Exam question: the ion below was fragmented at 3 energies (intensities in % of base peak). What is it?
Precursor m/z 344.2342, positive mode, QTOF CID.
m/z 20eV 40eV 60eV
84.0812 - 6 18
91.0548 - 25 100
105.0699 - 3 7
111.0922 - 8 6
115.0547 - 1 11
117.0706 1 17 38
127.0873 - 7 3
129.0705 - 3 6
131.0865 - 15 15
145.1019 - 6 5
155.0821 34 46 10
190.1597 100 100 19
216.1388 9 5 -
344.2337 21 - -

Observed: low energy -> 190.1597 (C13H20N+) base peak; high energy -> 91.0548 (C7H7+) base peak.
What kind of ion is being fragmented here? [M+H]+
What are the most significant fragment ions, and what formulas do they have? 190.1597 C13H20N+; 155.0821 C7H11N2O2+; 131.0865 C10H11+; 117.0706 C9H9+; 115.0547 C9H7+; 91.0548 C7H7+; 84.0812 C5H10N+
Assigned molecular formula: C20H29N3O2
Structural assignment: O=C1NCCCCC1NC(=O)N1CCC(CCc2ccccc2)CC1
